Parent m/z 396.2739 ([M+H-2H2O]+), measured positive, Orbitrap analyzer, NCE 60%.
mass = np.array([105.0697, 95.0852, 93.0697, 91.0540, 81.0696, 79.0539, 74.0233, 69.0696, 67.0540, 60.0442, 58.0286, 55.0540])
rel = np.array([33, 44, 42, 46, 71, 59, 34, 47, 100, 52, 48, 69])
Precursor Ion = C22H38NO5+
Formula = C22H41NO7
Rdbe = 3
Smiles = C(CCCC=CC(O)C(O)C(O)C(NC(C)=O)C(=O)O)CCC(O)CCCCCC
Name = Sphingofungin D
Main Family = Trichocomaceae
